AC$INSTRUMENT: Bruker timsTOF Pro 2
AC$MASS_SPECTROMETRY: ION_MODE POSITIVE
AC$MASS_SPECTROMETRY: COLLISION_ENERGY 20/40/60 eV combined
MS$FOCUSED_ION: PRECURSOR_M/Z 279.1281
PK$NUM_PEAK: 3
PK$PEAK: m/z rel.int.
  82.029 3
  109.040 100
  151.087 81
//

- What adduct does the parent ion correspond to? [M+H]+
- What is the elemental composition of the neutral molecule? C13H18N4OS
- Formula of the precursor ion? C13H19N4OS+
- Functional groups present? amide, pyrazole, thiazole
- Deduced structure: Cc1nn(C(C)C)cc1C(=O)N(C)Cc1nccs1
- What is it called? N,3-dimethyl-1-(propan-2-yl)-N-[(1,3-thiazol-2-yl)methyl]-1H-pyrazole-4-carboxamide
